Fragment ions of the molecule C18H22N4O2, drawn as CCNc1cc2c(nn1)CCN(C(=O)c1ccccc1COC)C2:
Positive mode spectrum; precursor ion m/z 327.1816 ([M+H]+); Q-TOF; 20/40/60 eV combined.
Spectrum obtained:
91.054:423[C7H7+] 119.050:487[C8H7O+] 122.072:67[C6H8N3+] 146.060:98[C9H8NO+] 149.061:551[C9H9O2+] 150.103:148[C8H12N3+] 162.103:59[C9H12N3+] 177.114:57[C9H13N4+] 178.122:106[C11H16NO+] 182.061:31 193.146:54 197.073:40 226.099:29[C13H12N3O+] 250.096:34[C15H12N3O+] 295.156:393[C17H19N4O+] 327.182:999[C18H23N4O2+]
